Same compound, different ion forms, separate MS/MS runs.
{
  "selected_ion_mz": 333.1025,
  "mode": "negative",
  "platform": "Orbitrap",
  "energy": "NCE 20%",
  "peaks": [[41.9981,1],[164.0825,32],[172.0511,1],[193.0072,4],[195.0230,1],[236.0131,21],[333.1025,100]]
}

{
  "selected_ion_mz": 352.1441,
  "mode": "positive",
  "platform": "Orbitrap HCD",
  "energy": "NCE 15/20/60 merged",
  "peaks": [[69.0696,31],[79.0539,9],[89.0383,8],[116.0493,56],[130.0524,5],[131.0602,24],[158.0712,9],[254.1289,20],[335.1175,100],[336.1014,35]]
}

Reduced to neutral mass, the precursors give 334.1098 from 333.1025 as [M-H]-, 334.1103 from 352.1441 as [M+NH4]+.
Give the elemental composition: C15H18N4O3S. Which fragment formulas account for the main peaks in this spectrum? from the [M+NH4]+ precursor, 335.1175 C15H19N4O3S+, 254.1289 C15H16N3O+, 158.0712 C9H8N3+, 131.0602 C8H7N2+, 69.0696 C5H9+. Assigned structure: CCC(C#N)(CC)c1nc(Cc2cccc(S(N)(=O)=O)c2)no1.
